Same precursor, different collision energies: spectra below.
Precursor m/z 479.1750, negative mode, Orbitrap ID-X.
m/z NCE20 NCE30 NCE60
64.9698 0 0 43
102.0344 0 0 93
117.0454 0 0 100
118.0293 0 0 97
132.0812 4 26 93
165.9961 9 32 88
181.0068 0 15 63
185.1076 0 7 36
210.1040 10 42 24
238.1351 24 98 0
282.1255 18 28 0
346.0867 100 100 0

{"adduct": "[M-H]-", "fragments": "346.0867 C16H16N3O4S-, 238.1351 C15H16N3-, 181.0068 C7H5N2O2S-, 165.9961 C7H4NO2S-, 132.0812 C9H10N-, 118.0293 C7H4NO-, 102.0344 C7H4N-, 64.9698 HO2S-", "formula": "C25H28N4O4S", "smiles": "CC(NC(=O)C1CCN(S(=O)(=O)c2ccc(C#N)cc2)CC1)C(=O)N1CCCc2ccccc21", "name": "1-(4-CYANOBENZENESULFONYL)-N-[1-OXO-1-(1,2,3,4-TETRAHYDROQUINOLIN-1-YL)PROPAN-2-YL]PIPERIDINE-4-CARBOXAMIDE"}
